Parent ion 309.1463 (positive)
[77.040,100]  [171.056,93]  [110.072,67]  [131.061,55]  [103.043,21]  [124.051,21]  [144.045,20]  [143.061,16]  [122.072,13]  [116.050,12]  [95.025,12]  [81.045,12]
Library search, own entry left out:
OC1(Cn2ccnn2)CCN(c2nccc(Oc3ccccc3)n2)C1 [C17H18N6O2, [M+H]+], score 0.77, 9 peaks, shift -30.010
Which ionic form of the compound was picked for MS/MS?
[M+H]+
Formula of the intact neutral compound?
C16H16N6O
What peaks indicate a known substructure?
77.040 = phenyl
Report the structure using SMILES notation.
Cc1nc(C2CN(c3nccc(Oc4ccccc4)n3)C2)n[nH]1
MS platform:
Bruker timsTOF Pro 2
CE:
60 eV
Collision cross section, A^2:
177.3
